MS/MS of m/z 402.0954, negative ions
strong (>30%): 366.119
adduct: [M+Cl]-
neutral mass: 367.1263
candidate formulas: C18H20ClF2N3O (-0.8 ppm), C16H16F3N5O2 (+1.1 ppm), C18H22FNO4S (+1.7 ppm), C21H19ClFN3 (+2.3 ppm); 42 CHNOPSFCl formulas within 5 ppm
formula: C18H20ClF2N3O
fragments: 366.119 C18H19ClF2N3O-
smiles: O=C(C1CCC(F)(F)CC1)N1CCCC1c1nc2ccc(Cl)cc2[nH]1
instrument: Orbitrap ID-X
collision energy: NCE 20%
